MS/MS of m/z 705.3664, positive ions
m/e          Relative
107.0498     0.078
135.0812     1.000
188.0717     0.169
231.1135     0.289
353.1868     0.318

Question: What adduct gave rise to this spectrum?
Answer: [2M+H]+
Question: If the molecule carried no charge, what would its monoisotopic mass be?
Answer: 352.1787
Question: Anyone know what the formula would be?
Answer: C21H24N2O3
Question: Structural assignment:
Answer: CCOc1ccc(CN(C)C(=O)c2cccc(N3CCCC3=O)c2)cc1
Question: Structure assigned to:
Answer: N-[(4-ethoxyphenyl)methyl]-N-methyl-3-(2-oxopyrrolidin-1-yl)benzamide
Question: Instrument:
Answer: Bruker timsTOF Pro 2
Question: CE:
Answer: 40 eV
Question: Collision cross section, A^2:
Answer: 270.8
